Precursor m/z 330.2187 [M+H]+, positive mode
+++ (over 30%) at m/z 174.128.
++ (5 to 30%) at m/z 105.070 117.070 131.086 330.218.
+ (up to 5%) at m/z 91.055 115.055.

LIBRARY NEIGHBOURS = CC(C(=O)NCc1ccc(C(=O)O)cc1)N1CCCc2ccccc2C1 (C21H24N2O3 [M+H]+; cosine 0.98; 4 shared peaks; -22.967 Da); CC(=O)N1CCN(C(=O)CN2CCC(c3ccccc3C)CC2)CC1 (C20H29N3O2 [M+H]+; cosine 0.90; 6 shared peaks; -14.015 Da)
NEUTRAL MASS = 329.2103
FORMULA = C19H27N3O2
PRECURSOR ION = C19H28N3O2+
RDBE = 8
GROUPS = amide; tertiary amine; benzene ring; piperidine
SMILES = CC(C(=O)N1CCCC(C(N)=O)C1)N1CCCc2ccccc2C1
INSTRUMENT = Bruker timsTOF Pro 2
COLLISION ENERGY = stepped 20/40/60 eV
